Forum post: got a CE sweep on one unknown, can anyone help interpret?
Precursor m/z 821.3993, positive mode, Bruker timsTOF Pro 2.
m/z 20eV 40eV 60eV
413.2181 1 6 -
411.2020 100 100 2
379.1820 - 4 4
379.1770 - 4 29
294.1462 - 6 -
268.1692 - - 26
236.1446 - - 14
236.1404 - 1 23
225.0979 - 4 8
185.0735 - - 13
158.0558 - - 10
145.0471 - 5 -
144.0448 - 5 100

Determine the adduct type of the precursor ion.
[2M+H]+
Write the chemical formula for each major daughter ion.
379.1770 C21H23N4O3+, 236.1404 C12H18N3O2+, 144.0448 C9H6NO+
Empirical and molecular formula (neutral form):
C22H26N4O4
Any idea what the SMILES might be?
COC1(c2nc(C3CCOCC3)no2)CCN(C(=O)c2cc3ccccc3[nH]2)CC1
